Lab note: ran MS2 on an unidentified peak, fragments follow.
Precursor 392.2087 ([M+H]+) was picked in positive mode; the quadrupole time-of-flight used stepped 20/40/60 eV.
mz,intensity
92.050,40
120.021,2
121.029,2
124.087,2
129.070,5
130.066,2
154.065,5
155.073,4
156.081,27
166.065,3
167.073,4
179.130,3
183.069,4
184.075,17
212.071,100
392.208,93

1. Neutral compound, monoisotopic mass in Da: 391.2008
2. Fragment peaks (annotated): 212.071 C13H10NO2+; 156.081 C11H10N+; 92.050 C6H6N+
3. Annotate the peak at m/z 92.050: C6H6N+
4. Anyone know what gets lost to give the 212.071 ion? C9H16N4
5. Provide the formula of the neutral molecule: C22H25N5O2
6. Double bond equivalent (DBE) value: 13
7. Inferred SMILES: CCc1nc(C2CCN(C(=O)c3cccc(OCc4cccnc4)c3)CC2)n[nH]1
